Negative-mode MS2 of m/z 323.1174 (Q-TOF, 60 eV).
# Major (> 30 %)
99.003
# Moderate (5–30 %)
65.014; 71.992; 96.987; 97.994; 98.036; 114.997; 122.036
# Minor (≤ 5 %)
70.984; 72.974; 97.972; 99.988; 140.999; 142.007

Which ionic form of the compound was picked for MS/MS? [M-H]-. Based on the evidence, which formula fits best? C14H20N4O3S. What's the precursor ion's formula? C14H19N4O3S-. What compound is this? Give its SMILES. NC(=O)c1cnc(NC(=O)CNC(=O)CCC2CCCC2)s1. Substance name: 2-[2-(3-cyclopentylpropanamido)acetamido]-1,3-thiazole-5-carboxamide.
